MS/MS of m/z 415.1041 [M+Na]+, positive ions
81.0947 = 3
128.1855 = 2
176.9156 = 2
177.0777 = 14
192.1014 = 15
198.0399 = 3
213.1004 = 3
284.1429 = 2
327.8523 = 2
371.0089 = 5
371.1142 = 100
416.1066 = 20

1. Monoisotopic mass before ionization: 392.1139
2. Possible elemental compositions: C25H19ClF2 (+1.4 ppm), C19H21ClN2O5 (+2.5 ppm), C16H25Cl2F3O3 (+4.1 ppm), C12H26ClFN4O3S2 (+7.6 ppm), C16H21N6O2PS (-9.1 ppm); 160 CHNOPSFCl formulas within 10 ppm
3. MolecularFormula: C19H21ClN2O5
4. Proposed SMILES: COc1cc2c(cc1OC)C(CC(=O)O)N(C(=O)c1cc(Cl)cn1C)CC2
5. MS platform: Bruker timsTOF Pro 2
6. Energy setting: 20 eV
7. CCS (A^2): 207.5
